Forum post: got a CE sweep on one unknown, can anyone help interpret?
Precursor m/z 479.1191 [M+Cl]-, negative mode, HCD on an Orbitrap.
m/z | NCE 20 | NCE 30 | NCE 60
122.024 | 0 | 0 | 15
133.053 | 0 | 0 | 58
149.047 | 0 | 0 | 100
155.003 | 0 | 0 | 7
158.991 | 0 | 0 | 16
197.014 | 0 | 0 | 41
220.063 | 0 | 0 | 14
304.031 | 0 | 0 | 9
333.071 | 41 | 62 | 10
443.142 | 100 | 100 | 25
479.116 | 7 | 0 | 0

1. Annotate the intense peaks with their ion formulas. 443.142 C18H27N4O5S2-
2. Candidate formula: C18H28N4O5S2
3. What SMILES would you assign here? CC(=O)Nc1ccc(S(=O)(=O)N2CCN(S(=O)(=O)N3CCCCCC3)CC2)cc1
